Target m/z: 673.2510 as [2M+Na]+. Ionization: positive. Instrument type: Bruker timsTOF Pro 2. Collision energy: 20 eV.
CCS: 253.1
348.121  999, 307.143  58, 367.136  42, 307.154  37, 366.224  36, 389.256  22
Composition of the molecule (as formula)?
C19H19NO4
